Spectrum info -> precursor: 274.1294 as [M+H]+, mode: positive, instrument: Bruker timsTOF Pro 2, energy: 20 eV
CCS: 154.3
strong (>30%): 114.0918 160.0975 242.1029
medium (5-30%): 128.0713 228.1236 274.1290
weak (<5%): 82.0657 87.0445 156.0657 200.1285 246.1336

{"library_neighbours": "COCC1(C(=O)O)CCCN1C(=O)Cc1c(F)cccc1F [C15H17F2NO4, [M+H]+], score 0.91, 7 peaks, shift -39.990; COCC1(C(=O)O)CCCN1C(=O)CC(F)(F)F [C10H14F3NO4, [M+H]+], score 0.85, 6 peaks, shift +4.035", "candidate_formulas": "C12H19NO6 (+3.2 ppm), C8H18F3N5S (-5.0 ppm), C11H14F3N5 (+7.3 ppm), C11H20N3O3P (-7.7 ppm); 17 CHNOPSFCl formulas within 10 ppm", "formula": "C12H19NO6", "fragments": "246.1336 C11H20NO5+, 242.1029 C11H16NO5+, 228.1236 C11H18NO4+, 160.0975 C7H14NO3+, 156.0657 C7H10NO3+, 128.0713 C6H10NO2+, 114.0918 C6H12NO+, 87.0445 C4H7O2+", "rdbe": "4", "groups": "carboxylic acid, amide, methoxy, pyrrolidine", "smiles": "COCC1(C(=O)O)CCCN1C(=O)C1COCCO1"}
